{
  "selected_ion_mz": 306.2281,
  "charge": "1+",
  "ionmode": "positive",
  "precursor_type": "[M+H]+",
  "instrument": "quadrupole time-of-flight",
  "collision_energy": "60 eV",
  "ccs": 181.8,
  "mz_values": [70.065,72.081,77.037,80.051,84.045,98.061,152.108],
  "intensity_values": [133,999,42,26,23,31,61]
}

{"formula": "C16H27N5O", "smiles": "CN(C)CCn1ccc(NC(=O)C2CC2C2CCNCC2)n1"}
